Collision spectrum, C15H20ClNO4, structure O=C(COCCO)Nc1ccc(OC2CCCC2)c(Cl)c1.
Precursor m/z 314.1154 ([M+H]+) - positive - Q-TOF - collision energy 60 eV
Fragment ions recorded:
**HIGH** 109.0525	120.0446 [C7H6NO+]	121.0521 [C7H7NO+]
**MID** 80.0135 [C4H2NO+]	80.0492	92.0502 [C6H6N+]	99.0003 [C5H4Cl+]	105.0695	106.0292 [C6H4NO+]	108.0447 [C6H6NO+]	128.0030 [C6H5ClO+]	144.0209 [C6H7ClNO+]	148.0385 [C8H6NO2+]	149.0466 [C8H7NO2+]	156.0204 [C7H7ClNO+]
